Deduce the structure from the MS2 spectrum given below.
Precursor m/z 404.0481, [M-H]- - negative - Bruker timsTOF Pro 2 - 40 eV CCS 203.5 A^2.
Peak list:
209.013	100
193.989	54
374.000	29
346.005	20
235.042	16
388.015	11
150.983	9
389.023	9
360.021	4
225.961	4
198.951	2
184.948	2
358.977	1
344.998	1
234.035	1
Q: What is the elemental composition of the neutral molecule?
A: C18H16ClN3O4S
Q: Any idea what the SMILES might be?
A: COc1ccc(C(=O)Nc2nc(-c3ccc(OC)c(OC)c3)ns2)cc1Cl
